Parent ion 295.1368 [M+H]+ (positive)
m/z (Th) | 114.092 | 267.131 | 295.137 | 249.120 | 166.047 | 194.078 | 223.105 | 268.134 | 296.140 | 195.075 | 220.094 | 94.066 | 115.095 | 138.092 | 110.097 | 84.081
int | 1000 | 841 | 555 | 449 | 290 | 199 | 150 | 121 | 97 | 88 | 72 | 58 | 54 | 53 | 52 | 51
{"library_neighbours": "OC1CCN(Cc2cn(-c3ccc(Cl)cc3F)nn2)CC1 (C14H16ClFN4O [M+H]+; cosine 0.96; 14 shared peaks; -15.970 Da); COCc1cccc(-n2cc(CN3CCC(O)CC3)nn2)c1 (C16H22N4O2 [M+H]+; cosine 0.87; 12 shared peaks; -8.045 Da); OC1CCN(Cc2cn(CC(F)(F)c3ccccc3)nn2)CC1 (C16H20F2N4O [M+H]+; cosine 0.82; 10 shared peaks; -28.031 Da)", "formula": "C14H16F2N4O", "precursor_ion": "C14H17F2N4O+", "smiles": "OC1CCN(Cc2cn(-c3c(F)cccc3F)nn2)CC1", "name": "1-{[1-(2,6-difluorophenyl)-1H-1,2,3-triazol-4-yl]methyl}piperidin-4-ol", "instrument": "Bruker timsTOF Pro 2", "collision_energy": "20 eV", "ccs": "169.1"}
